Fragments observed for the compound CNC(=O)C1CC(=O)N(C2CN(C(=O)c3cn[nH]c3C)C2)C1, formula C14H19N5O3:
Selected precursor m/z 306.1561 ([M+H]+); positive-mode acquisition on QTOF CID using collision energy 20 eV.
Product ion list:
{"m_z": [109.0398, 155.0827, 164.0820, 169.0981, 181.0975, 198.1242, 199.1081, 306.1562], "height": [17, 7, 7, 10, 20, 15, 79, 100], "annotation": ["C5H5N2O+", "C7H11N2O2+", "C8H10N3O+", "C8H13N2O2+", "C9H13N2O2+", "C9H16N3O2+", "", "C14H20N5O3+"]}
Ion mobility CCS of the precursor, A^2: 164.7
